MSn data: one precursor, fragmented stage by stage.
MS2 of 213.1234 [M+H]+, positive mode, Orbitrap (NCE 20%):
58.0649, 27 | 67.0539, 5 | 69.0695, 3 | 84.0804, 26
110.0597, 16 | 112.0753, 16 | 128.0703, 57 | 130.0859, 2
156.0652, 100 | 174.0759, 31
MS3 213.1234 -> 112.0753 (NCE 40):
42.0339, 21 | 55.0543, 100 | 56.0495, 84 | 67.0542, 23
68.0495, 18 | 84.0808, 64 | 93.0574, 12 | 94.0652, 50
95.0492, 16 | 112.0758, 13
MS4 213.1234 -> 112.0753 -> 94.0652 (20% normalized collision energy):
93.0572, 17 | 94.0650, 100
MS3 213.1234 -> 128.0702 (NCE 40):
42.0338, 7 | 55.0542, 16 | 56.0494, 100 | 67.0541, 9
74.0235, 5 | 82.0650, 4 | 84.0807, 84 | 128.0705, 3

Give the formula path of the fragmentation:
C10H17N2O3+ -(C4H7NO2)-> C6H10NO+ -(H2O)-> C6H8N+
C10H17N2O3+ -(C4H7NO)-> C6H10NO2+
What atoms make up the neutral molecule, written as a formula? C10H16N2O3. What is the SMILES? O=C(O)C1CCN(C(=O)NC2CC2)CC1.
